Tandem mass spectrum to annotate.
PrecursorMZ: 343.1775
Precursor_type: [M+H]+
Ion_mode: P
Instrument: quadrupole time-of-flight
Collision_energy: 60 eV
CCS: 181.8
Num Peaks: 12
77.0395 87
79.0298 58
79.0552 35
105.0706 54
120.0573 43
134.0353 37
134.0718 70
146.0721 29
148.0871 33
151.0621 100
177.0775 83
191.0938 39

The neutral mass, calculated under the [M+H]+ assumption, is 343.1775 - 1.0073 = 342.1702 Da.
Neutral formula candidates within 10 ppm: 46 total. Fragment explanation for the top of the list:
C15H23FN4O4 -0.3 ppm, 100%
C11H22N10OS +1.0 ppm, 100%
C18H22N4O3 +3.0 ppm, 100%
Result: C18H22N4O3 (+3.0 ppm, RDBE 10). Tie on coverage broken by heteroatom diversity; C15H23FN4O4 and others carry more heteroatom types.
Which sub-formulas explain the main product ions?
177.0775 C8H9N4O+, loss of C10H14O2
151.0621 C6H7N4O+, loss of C12H16O2
134.0718 C7H8N3+, loss of C11H15NO3
120.0573 C6H6N3+, loss of C12H17NO3
105.0706 C8H9+, loss of C10H14N4O3
79.0298 C4H3N2+, loss of C14H20N2O3
77.0395 C6H5+, loss of C12H18N4O3; phenyl
Substructures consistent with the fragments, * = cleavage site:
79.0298 *c1ccc(*)nn1
77.0395 *c1ccccc1
Hence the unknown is C(N)(=O)c1ccc(N2CC(COc3ccccc3)OC(C)(C)C2)nn1, corresponding to C18H22N4O3.
